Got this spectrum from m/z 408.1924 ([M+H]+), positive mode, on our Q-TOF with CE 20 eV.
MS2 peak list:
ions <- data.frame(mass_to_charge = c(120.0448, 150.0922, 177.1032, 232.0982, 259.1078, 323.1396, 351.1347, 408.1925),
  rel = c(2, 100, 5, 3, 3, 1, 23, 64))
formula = C23H25N3O4
fragments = 351.1347 C20H19N2O4+; 177.1032 C10H13N2O+; 150.0922 C9H12NO+
smiles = COc1ccc(C)cc1N1CC(C(=O)Nc2cccc(C(=O)NC3CC3)c2)CC1=O
